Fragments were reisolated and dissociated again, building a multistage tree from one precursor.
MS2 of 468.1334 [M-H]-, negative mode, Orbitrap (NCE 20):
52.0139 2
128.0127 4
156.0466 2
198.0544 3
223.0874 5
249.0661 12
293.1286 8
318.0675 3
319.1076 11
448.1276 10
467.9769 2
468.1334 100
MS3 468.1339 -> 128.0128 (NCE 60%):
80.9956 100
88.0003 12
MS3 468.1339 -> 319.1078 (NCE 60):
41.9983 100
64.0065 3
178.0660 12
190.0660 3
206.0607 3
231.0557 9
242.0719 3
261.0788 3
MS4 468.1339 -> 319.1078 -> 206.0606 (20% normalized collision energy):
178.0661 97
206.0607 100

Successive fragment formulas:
C22H19F5N3O3- -(C19H17FN2O3)-> C3H2F4N-
formula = C22H20F5N3O3
smiles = CC(C)(C(=O)NCC(F)(F)C(F)(F)F)C(=O)NC1C(=O)Nc2ccccc2-c2ccccc21
